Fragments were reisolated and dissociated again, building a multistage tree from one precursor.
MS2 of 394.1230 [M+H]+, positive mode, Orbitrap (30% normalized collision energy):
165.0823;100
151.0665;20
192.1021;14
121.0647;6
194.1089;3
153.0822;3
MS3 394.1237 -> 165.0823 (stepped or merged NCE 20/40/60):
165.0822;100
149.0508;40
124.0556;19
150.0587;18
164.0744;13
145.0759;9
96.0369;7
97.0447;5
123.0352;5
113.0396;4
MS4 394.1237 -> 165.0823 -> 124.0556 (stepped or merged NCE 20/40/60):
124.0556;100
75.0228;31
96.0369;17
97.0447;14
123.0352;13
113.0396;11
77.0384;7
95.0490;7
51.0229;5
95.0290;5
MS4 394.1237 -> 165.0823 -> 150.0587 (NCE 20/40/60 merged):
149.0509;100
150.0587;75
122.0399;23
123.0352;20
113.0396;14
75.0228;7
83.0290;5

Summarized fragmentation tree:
C18H21FN3O4S+ -(C9H11NO4S)-> C9H10FN2+ -(C2H3N)-> C7H7FN+
C18H21FN3O4S+ -(C9H11NO4S)-> C9H10FN2+ -(CH3)-> C8H7FN2+
formula: C18H20FN3O4S
smiles: Cc1cccc(OCC(=O)NCCN2c3cc(F)ccc3N(C)S2(=O)=O)c1
